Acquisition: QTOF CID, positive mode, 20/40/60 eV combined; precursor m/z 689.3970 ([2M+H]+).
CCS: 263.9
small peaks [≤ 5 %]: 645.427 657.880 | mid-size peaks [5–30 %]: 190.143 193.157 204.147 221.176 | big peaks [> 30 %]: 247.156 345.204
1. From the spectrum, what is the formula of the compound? C17H24N6O2
2. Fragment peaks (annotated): 345.204 C17H25N6O2+; 247.156 C13H19N4O+; 221.176 C12H21N4+
3. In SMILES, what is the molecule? CC(C)c1n[nH]c(C2CN(C(=O)c3c[nH]c(=O)n3C)CC2C2CC2)n1
